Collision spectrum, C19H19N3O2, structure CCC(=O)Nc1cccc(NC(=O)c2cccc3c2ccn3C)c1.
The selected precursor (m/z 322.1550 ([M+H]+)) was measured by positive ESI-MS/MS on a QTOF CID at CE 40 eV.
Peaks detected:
158.0605: 100 "C10H8NO+"; 130.0659: 63 "C9H8N+"; 132.0815: 13 "C9H10N+"; 103.0545: 5; 117.0577: 4 "C8H7N+"; 304.1457: 3 "C19H18N3O+".
CCS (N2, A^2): 181.1
